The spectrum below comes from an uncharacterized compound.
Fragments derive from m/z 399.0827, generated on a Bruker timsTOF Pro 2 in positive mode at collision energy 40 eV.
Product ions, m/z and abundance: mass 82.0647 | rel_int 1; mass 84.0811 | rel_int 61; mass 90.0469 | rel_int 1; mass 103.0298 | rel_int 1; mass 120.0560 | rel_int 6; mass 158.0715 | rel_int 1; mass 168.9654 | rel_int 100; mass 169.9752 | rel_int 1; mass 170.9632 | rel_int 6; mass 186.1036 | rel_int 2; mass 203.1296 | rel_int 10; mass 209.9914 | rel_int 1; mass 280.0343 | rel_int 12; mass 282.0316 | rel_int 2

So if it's [M+H]+, the molecule itself is 399.0827 - 1.0073 = 398.0754 Da.
The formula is C19H19BrN4O (+3.0 ppm, RDBE 12).
Going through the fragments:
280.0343 C13H15BrNO+, loss of C6H5N3
203.1296 C11H15N4+, loss of C8H5BrO
168.9654 C7H6Br+, loss of C12H14N4O
120.0560 C6H6N3+, loss of C13H14BrNO
84.0811 C5H10N+, loss of C14H10BrN3O; tetrahydropyridinium (piperidine type)
Suggested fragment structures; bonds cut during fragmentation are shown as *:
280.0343 *C1CCN(C(=O)Cc2ccc(Br)cc2)CC1
203.1296 *N1CCC(Nc2ccc(C#N)cn2)CC1
168.9654 *Cc1ccc(Br)cc1
120.0560 *Nc1ccc(C#N)cn1
Taken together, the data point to 6-({1-[2-(4-bromophenyl)acetyl]piperidin-4-yl}amino)pyridine-3-carbonitrile (C19H19BrN4O; N#Cc1ccc(NC2CCN(C(=O)Cc3ccc(Br)cc3)CC2)nc1).
